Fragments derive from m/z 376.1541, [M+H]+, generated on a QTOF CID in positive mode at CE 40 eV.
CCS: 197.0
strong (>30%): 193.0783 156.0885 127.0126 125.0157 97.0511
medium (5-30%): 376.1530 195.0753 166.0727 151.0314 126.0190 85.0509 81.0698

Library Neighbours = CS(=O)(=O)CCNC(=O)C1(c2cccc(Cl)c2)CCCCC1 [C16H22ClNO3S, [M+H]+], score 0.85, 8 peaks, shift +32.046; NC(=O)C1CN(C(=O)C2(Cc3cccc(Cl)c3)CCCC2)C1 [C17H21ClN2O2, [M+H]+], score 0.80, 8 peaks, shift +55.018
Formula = C18H22ClN5O2
Fragments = 193.0783 C12H14Cl+, 156.0885 C5H10N5O+, 125.0157 C7H6Cl+, 97.0511 C3H5N4+, 81.0698 C6H9+
Smiles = CNC(=O)Cn1cnc(NC(=O)C2(c3cccc(Cl)c3)CCCCC2)n1
